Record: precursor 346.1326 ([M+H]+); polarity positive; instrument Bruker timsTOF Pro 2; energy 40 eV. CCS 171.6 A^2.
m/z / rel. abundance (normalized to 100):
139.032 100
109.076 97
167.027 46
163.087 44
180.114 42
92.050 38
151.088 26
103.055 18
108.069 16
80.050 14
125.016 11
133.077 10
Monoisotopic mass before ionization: 345.1244. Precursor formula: C18H21ClN3O2+. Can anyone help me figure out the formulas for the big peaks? 167.027 C9H8ClO+; 163.087 C9H11N2O+; 139.032 C8H8Cl+; 109.076 C6H9N2+; 92.050 C6H6N+. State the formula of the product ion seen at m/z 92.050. C6H6N+. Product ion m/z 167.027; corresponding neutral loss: C9H13N3O. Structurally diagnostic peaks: 125.016 = chlorobenzyl. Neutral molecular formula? C18H20ClN3O2. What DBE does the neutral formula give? 10. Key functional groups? amide, benzene ring, pyridine, aryl chloride. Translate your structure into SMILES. c1(CNC(=O)CCNC(=O)CCc2cccc(Cl)c2)ccncc1.
